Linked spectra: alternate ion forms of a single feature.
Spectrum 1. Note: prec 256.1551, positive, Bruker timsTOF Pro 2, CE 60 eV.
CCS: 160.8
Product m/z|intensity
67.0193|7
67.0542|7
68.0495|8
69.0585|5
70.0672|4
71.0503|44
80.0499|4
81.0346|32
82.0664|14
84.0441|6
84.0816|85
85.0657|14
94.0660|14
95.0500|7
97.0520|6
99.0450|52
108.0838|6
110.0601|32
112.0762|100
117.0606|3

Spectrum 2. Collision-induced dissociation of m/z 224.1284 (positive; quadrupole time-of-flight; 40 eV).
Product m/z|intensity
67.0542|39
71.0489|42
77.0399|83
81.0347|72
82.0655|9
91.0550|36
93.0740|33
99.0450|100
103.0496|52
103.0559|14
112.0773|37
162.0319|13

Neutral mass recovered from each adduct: 255.1478 from 256.1551 as [M+H]+, 255.1473 from 224.1284 as [M+H-CH3OH]+.
1. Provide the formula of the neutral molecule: C13H21NO4
2. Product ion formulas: from the [M+H-CH3OH]+ precursor, 99.0450 C5H7O2+; 81.0347 C5H5O+; 77.0399 C6H5+; 71.0489 C4H7O+; 67.0542 C5H7+
3. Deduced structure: COC1(CC(=O)N(C)C2CC(C(=O)O)C2)CCC1
